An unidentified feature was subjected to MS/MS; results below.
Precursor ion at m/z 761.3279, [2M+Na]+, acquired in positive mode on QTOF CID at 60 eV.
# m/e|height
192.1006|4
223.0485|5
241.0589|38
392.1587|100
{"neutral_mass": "369.1689", "precursor_ion": "C40H46N6NaO8+", "fragments": "392.1587 C20H23N3NaO4+, 223.0485 C11H8N2NaO2+, 192.1006 C9H15NNaO2+", "formula": "C20H23N3O4", "rdbe": "11", "groups": "carboxylic acid, amide, benzene ring, pyrrolidine", "smiles": "Cc1nn(CC(=O)N2C(C(=O)O)CC3CCCCC32)c(=O)c2ccccc12"}
